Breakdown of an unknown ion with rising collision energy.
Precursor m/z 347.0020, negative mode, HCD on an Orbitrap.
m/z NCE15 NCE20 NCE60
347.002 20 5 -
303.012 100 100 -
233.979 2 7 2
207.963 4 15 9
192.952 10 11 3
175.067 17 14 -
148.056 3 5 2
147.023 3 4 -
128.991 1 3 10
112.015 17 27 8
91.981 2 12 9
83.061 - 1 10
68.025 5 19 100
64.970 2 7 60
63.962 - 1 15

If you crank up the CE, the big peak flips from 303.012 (C10H9ClFN4O2S-) to 68.025 (C2H2N3-).
{"adduct": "[M-H]-", "fragments": "303.012 C10H9ClFN4O2S-; 112.015 C3H2N3O2-; 91.981 CH2NO2S-; 68.025 C2H2N3-; 64.970 HO2S-; 63.962 O2S-", "formula": "C11H10ClFN4O4S", "smiles": "O=C(O)c1cn(CCNS(=O)(=O)c2ccc(F)c(Cl)c2)nn1"}
